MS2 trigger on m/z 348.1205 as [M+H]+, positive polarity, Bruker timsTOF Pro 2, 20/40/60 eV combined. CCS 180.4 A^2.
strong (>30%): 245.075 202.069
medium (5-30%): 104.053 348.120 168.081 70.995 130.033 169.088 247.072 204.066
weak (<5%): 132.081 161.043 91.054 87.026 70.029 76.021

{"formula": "C17H21N3OS2", "name": "N-{[2-(2-phenylethyl)-1,3-thiazol-4-yl]methyl}thiomorpholine-4-carboxamide", "smiles": "O=C(NCc1csc(CCc2ccccc2)n1)N1CCSCC1"}
